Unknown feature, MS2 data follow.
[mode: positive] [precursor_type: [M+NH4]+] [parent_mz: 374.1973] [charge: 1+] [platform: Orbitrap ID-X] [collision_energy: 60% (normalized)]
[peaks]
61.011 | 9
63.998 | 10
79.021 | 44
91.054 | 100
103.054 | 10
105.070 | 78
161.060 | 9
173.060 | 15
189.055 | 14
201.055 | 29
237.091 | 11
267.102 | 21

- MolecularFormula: C21H24O5
- Tentative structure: COc1cc(CCc2ccccc2)c(C(=O)O)c2c1CC(C(C)(C)O)O2
